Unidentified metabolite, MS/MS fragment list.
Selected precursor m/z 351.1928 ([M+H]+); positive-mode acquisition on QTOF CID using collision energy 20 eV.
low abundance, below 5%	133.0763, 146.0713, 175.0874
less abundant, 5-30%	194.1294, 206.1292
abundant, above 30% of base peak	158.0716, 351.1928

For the [M+H]+ case the neutral comes to 351.1928 - 1.0073 = 350.1855 Da.
A 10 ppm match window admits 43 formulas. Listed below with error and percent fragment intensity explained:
C19H22N6O 0.0 ppm, 100%
C16H23FN6O2 -3.2 ppm, 100%
C18H26N2O5 +3.9 ppm, 100%
The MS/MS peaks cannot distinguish C19H22N6O from C18H26N2O5. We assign C19H22N6O (0.0 ppm error, RDBE 12).
Taking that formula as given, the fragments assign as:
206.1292 C11H16N3O+, loss of C8H7N3
194.1294 C10H16N3O+, loss of C9H7N3
158.0716 C9H8N3+, loss of C10H15N3O
Give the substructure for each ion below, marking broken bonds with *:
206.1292 *CC1CCC(=O)N(C)C1c1cnn(C)c1
194.1294 *C1CCC(=O)N(C)C1c1cnn(C)c1
158.0716 *CNc1ccnc2ccncc12
What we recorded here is (5R,6S)-1-methyl-6-(1-methyl-1H-pyrazol-4-yl)-5-{[(1,6-naphthyridin-4-yl)amino]methyl}piperidin-2-one, with formula C19H22N6O and SMILES CN1C(=O)CCC(CNc2ccnc3ccncc23)C1c1cnn(C)c1.
This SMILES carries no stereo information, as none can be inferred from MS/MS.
